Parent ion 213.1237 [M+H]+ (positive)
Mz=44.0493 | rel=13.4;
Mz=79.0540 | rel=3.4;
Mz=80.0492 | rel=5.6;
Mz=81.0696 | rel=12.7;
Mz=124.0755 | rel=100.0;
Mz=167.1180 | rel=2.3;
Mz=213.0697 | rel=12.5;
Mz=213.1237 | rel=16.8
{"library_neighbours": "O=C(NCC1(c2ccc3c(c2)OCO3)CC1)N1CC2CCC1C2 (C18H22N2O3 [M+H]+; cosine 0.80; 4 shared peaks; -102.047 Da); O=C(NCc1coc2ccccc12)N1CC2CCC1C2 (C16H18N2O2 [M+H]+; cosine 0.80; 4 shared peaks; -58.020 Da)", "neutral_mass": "212.1161", "formula": "C10H16N2O3", "groups": "carboxylic acid, urea, piperidine, pyrrolidine", "smiles": "CC(NC(=O)N1CC2CCC1C2)C(=O)O", "instrument": "Orbitrap ID-X", "collision_energy": "NCE 20"}
